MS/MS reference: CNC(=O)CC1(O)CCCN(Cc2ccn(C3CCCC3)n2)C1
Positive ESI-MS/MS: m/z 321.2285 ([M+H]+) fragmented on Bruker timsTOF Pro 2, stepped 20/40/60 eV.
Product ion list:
81.0449 (0.95) [C4H5N2+], 83.0603 (0.03) [C4H7N2+], 149.1080 (0.60) [C9H13N2+], 303.2183 (0.19) [C17H27N4O+], 321.2290 (1.00) [C17H29N4O2+]
